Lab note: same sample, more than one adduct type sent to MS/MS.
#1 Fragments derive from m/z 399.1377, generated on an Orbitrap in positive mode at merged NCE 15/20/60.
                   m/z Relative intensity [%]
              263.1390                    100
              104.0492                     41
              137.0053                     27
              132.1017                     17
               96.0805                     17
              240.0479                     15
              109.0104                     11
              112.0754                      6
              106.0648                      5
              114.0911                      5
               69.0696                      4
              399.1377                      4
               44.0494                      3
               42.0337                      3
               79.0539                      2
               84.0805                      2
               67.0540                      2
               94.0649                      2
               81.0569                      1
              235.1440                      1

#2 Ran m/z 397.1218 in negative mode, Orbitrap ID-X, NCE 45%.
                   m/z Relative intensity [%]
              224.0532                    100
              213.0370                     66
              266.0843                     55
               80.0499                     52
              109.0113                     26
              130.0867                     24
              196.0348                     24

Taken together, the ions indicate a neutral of 398.1304 from 399.1377 as [M+H]+, 398.1291 from 397.1218 as [M-H]-.
Molecular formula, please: C21H22N2O4S
Which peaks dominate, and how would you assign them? from the [M-H]- precursor, 224.0532 C14H10NS-, 130.0867 C6H12NO2-, 80.0499 C5H6N-
Putative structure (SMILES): O=C(C(c1ccccc1)n1sc2ccccc2c1=O)N1CC(CO)C(CO)C1
